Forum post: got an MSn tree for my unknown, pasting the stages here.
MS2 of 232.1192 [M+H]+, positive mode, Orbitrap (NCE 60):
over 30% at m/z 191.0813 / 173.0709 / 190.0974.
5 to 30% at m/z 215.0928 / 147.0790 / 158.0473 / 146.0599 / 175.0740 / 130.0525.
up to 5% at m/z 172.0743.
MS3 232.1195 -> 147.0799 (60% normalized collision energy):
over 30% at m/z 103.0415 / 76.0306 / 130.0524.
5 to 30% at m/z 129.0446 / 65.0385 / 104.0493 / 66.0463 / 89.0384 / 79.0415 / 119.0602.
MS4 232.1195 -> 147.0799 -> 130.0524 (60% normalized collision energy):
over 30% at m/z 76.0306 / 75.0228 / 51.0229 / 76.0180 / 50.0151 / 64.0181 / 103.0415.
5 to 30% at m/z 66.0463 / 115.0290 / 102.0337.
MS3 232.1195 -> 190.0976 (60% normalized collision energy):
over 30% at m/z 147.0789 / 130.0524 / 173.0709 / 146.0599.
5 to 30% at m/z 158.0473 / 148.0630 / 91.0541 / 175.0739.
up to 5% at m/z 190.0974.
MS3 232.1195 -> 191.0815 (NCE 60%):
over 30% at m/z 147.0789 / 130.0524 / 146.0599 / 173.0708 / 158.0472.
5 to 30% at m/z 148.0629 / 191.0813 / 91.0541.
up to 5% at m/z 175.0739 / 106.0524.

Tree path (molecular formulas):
C11H14N5O+ -(CH2N2)-> C10H12N3O+
C11H14N5O+ -(C3H5)-> C8H9N5O+
- Which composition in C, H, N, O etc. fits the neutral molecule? C11H13N5O
- Which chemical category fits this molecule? Benzodiazines
- SMILES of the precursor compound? COc1ccc2c(C)nc(N=C(N)N)nc2c1
- Name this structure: MPO-IN-28
